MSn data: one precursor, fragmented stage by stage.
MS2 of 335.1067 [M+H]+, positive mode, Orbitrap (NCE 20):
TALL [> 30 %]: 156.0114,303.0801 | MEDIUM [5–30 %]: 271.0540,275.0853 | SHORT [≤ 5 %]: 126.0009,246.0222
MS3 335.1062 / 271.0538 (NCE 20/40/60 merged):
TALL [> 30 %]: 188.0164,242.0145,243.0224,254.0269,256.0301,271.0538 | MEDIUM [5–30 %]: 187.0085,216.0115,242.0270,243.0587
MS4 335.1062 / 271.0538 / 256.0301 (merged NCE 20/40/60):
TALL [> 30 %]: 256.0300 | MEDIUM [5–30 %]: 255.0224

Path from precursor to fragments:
C16H19N2O4S+, minus C2H8O2 gives C14H11N2O2S+, minus CH3 gives C13H8N2O2S+
formula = C16H18N2O4S
smiles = COCc1ncsc1C(=O)N1CC(C)Oc2ccc(OC)cc21
